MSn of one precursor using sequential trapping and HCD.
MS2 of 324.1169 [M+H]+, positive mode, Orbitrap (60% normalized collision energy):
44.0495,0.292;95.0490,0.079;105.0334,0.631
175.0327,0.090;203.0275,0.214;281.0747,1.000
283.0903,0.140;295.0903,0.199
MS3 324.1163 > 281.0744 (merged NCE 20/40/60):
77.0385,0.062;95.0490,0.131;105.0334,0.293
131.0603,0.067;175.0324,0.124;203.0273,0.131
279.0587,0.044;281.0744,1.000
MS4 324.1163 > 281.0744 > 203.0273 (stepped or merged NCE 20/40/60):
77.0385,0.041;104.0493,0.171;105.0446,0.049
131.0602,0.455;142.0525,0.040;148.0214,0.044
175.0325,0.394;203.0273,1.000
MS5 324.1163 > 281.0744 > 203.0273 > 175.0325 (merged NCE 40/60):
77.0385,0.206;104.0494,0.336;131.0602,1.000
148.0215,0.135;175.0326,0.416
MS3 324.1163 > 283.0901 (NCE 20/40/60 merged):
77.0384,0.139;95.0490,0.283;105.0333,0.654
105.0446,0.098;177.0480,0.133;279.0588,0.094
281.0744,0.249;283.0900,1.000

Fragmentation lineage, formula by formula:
C18H18N3OS+ -(C2H5N)-> C16H13N2OS+ -(C6H6)-> C10H7N2OS+ -(CO)-> C9H7N2S+
C18H18N3OS+ -(C2H3N)-> C16H15N2OS+
Formula	C18H17N3OS
Smiles	c1(C#N)cc2c(nc1SCC(=O)c1ccccc1)CCN(C)C2
Name	6-methyl-2-[(2-oxo-2-phenylethyl)sulfanyl]-5,6,7,8-tetrahydro[1,6]naphthyridine-3-carbonitrile
